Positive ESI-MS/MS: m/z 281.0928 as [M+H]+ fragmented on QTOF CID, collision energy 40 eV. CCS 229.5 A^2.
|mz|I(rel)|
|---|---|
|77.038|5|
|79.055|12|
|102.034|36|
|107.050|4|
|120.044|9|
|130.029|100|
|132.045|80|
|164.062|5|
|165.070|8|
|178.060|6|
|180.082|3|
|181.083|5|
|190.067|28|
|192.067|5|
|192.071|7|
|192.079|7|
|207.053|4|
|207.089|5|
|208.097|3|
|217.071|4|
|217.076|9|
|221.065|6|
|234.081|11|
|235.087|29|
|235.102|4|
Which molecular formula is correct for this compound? C16H12N2O3
Deduced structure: N#Cc1cccc(C(=O)Nc2cccc(CC(=O)O)c2)c1
